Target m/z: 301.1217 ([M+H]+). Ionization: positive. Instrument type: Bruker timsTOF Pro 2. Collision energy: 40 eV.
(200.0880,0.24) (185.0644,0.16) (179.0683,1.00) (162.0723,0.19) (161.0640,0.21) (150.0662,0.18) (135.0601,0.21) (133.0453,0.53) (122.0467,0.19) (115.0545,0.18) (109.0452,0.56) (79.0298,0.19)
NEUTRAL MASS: 300.1135
FORMULA: C14H13FN6O
FRAGMENTS: 179.0683 C6H7N6O+, 162.0723 C10H9FN+, 161.0640 C10H8FN+, 135.0601 C9H8F+, 133.0453 C9H6F+, 115.0545 C9H7+, 109.0452 C7H6F+
DIAGNOSTIC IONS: 109.0452 = fluorobenzyl
SMILES: OC1CC(c2ccc(F)cc2)N(c2ccc3nnnn3n2)C1
